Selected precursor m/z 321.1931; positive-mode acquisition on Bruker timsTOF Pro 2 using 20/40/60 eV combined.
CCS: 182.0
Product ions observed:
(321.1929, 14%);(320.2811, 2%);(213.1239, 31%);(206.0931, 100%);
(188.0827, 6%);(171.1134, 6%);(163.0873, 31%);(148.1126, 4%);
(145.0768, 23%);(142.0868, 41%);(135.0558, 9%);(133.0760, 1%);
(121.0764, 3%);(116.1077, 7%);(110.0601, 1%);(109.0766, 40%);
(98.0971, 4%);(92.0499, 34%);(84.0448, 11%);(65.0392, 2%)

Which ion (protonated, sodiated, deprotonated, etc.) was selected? [M+H]+
Provide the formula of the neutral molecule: C16H24N4O3
Suggested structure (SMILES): Cc1ccc(NC(=O)CCNC(=O)N2CC(C)OC(C)C2)nc1
